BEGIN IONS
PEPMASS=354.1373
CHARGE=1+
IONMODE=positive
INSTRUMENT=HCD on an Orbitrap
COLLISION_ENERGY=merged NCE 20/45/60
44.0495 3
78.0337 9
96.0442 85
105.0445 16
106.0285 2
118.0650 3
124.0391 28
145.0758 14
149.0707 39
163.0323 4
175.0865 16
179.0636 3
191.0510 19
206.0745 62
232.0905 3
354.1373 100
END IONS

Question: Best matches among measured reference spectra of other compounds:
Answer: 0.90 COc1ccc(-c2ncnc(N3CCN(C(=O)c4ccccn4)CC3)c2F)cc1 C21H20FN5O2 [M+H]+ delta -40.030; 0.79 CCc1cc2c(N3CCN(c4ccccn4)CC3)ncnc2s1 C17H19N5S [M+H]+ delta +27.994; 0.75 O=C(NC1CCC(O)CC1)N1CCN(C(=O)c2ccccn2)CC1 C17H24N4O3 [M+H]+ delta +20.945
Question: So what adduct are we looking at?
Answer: [M+H]+
Question: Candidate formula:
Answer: C18H19N5OS
Question: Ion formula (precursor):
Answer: C18H20N5OS+
Question: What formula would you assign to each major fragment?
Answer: 206.0745 C10H12N3S+; 191.0510 C9H9N3S+; 175.0865 C10H11N2O+; 149.0707 C8H9N2O+; 96.0442 C5H6NO+
Question: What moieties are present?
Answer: amide, pyridine, piperazine, thiophene, pyrimidine
Question: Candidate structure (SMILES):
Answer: CCc1cc2c(N3CCN(C(=O)c4ccccn4)CC3)ncnc2s1
